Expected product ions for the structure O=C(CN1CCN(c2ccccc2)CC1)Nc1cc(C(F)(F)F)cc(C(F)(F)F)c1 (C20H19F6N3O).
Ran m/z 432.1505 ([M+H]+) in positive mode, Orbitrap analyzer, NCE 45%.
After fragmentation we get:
strong (>30%): 70.0647 132.0805 175.1229
medium (5-30%): 120.0804 160.0992
weak (<5%): 72.0441 104.0491 432.1536
